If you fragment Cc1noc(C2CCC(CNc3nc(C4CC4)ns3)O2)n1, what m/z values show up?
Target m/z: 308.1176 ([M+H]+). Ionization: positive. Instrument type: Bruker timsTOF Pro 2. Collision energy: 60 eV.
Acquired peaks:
67.042 = 14.5 C4H5N+
68.049 = 46.5 C4H6N+
69.045 = 15.2 C3H5N2+
75.001 = 11.7
80.049 = 22.5 C5H6N+
81.045 = 20.2 C4H5N2+
83.049 = 17.3 C5H7O+
86.006 = 57.3
87.001 = 11.6 C2H3N2S+
95.061 = 10.2 C5H7N2+
100.022 = 100.0
102.037 = 21.2
107.060 = 11.5 C6H7N2+
111.056 = 9.5 C5H7N2O+
113.017 = 54.1 C4H5N2S+
180.058 = 11.2 C8H10N3S+
Collision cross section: 166.4
